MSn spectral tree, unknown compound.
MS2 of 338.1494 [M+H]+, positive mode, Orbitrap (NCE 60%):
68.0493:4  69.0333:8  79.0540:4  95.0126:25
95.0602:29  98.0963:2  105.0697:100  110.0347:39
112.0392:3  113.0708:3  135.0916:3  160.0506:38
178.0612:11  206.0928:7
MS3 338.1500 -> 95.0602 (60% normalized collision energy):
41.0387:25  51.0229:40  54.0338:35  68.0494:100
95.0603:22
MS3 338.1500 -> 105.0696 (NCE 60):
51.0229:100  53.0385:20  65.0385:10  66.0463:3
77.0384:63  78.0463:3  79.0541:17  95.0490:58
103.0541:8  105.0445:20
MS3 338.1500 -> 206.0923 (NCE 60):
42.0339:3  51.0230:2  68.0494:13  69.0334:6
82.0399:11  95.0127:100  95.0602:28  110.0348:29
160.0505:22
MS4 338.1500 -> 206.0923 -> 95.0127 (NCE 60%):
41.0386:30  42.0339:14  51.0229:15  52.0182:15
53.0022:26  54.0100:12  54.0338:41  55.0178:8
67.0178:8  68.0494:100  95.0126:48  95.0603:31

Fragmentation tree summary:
C19H20N3O3+ -(C14H13NO3)-> C5H7N2+
C19H20N3O3+ -(C11H11N3O3)-> C8H9+
C19H20N3O3+ -(C9H8O)-> C10H12N3O2+
Formula: C19H19N3O3
Smiles: c1ccc(-c2nc(C3CCN(C(=O)Cc4ccccc4C)C3)no2)o1
